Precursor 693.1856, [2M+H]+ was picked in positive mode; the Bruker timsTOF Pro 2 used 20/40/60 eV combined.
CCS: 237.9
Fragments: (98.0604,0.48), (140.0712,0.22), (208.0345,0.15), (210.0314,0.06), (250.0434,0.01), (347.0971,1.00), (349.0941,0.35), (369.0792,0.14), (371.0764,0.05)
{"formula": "C15H17ClF2N2O3", "rdbe": "7", "smiles": "O=C(CC1CCCC(=O)N1)Nc1cccc(Cl)c1OCC(F)F"}
